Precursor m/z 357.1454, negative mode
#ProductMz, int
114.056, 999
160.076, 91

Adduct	[M-H]-
Neutral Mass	358.1529
Candidate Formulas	C17H24F2N2O2S (+0.1 ppm), C19H22N2O5 (-0.5 ppm), C14H25F3N2O3S (-3.1 ppm), C12H19FN8O4 (+3.8 ppm); 75 CHNOPSFCl formulas within 10 ppm
Formula	C19H22N2O5
Smiles	c1(CC(=O)N2CCCC2C(=O)O)ccc(OCc2c(C)noc2C)cc1
Name	1-(2-{4-[(3,5-dimethyl-1,2-oxazol-4-yl)methoxy]phenyl}acetyl)pyrrolidine-2-carboxylic acid
Instrument	Bruker timsTOF Pro 2
Collision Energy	60 eV
Ccs	195.1
